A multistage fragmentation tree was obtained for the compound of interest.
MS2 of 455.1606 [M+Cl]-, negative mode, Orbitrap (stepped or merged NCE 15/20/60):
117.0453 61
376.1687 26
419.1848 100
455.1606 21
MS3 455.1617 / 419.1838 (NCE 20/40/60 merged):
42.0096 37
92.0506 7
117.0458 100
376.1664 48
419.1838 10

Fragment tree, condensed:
C22H24ClN6O3-, minus ClH gives C22H23N6O3-
1. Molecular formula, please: C22H24N6O3
2. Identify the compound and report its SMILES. C1(C(=O)NCc2nnnn2-c2ccccc2)CCC(=O)N(C)C1c1ccc(OC)cc1
